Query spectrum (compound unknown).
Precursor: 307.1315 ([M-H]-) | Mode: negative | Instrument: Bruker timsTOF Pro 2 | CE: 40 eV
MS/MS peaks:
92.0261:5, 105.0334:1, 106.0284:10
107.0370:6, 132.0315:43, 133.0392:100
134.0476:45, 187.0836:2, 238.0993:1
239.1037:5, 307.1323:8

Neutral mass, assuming [M-H]-: 307.1315 + 1.0073 = 308.1388 Da.
Exam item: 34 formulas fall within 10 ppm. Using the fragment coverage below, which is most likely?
C16H16N6O +0.7 ppm, 99%
C14H21N4O2P -4.7 ppm, 98%
C15H20N2O5 +5.0 ppm, 99%
C16H21FN2OS +9.5 ppm, 99%
The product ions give C16H16N6O and C15H20N2O5 the same support; formula: C16H16N6O (+0.7 ppm, RDBE 12).
My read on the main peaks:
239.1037 C12H11N6-, loss of C4H4O
134.0476 C5H4N5-, loss of C11H11NO
132.0315 C5H2N5-, loss of C11H13NO
Annotation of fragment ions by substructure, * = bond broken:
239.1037 *Nc1cccc(CNc2ncnc3[nH]ncc23)c1
134.0476 *Nc1ncnc2[nH]ncc12
132.0315 *Nc1ncnc2[nH]ncc12
Result: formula C16H16N6O, SMILES O=C(Nc1cccc(CNc2ncnc3[nH]ncc23)c1)C1CC1
